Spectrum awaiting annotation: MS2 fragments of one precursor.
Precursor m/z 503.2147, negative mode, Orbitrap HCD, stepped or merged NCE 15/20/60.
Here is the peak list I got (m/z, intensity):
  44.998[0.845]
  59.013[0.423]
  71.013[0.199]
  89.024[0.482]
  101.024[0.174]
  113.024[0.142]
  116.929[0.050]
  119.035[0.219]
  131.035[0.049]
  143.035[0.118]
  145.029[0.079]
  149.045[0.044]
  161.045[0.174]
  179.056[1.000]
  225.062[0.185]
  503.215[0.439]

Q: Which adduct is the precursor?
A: [M+HCOO]-
Q: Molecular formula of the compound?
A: C22H34O10
Q: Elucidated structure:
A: C=C(C(=O)OC)C1CCC2(C)C(OC3OC(CO)C(O)C(O)C3O)CC(=O)C(C)C2C1O
